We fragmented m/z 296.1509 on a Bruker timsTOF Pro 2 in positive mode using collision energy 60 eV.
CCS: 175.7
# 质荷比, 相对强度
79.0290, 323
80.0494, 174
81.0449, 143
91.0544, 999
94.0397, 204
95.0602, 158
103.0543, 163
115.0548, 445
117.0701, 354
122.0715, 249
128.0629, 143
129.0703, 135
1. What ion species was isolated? [M+H]+
2. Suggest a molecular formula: C16H17N5O
3. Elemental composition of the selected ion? C16H18N5O+
4. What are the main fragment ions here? 117.0701 C9H9+; 115.0548 C9H7+; 103.0543 C8H7+; 91.0544 C7H7+; 80.0494 C5H6N+
5. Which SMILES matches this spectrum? O=c1[nH]nc2ccc(N3CCC(c4ccccc4)CC3)nn12
